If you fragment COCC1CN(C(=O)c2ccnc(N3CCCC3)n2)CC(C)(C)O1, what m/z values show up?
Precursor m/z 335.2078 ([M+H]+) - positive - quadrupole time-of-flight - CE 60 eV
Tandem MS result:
Peak: 79.0304 / 19 C4H3N2+, Peak: 81.0456 / 2 C4H5N2+, Peak: 84.0816 / 3 C5H10N+, Peak: 94.0410 / 21 C4H4N3+, Peak: 105.0456 / 2 C6H5N2+, Peak: 106.0409 / 100 C5H4N3+, Peak: 108.0564 / 6 C5H6N3+, Peak: 119.0611 / 10 C7H7N2+, Peak: 120.0575 / 7 C6H6N3+, Peak: 121.0769 / 2, Peak: 133.0702 / 5, Peak: 146.0721 / 2 C8H8N3+, Peak: 147.0794 / 2, Peak: 148.0877 / 60 C8H10N3+, Peak: 150.1030 / 6 C8H12N3+, Peak: 192.1502 / 3 C11H18N3+
